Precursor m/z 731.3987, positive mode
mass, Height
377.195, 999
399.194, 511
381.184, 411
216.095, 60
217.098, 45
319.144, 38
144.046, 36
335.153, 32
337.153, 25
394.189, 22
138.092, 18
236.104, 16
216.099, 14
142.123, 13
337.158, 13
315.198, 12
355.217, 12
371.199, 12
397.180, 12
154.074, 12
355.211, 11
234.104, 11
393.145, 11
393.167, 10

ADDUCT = [2M+Na]+
FORMULA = C20H26N4O2
SMILES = CC(C)Cn1nccc1C(=O)N1CCCNC(=O)C1Cc1ccccc1
NAME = 3-benzyl-4-[1-(2-methylpropyl)-1H-pyrazole-5-carbonyl]-1,4-diazepan-2-one
INSTRUMENT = Bruker timsTOF Pro 2
COLLISION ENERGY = 40 eV
CCS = 262.3
